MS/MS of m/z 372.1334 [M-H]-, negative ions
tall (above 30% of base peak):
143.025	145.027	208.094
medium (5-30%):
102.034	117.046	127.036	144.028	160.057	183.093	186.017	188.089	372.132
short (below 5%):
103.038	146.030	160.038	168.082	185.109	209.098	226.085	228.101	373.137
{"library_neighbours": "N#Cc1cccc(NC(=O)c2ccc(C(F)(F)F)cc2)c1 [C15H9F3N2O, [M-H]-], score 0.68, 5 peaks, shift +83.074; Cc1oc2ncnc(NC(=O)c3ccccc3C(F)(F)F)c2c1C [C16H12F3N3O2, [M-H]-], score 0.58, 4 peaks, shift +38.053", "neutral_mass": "373.1402", "candidate_formulas": "C20H18F3N3O (+1.3 ppm), C20H21F2N3S (-4.7 ppm), C15H24F4NO3P (-6.2 ppm); 87 CHNOPSFCl formulas within 10 ppm", "formula": "C20H18F3N3O", "groups": "nitrile, urea, benzene ring, piperidine, trifluoromethyl", "smiles": "N#Cc1ccc(NC(=O)N2CCCCC2c2cccc(C(F)(F)F)c2)cc1", "instrument": "Bruker timsTOF Pro 2", "collision_energy": "40 eV", "ccs": "202.0"}
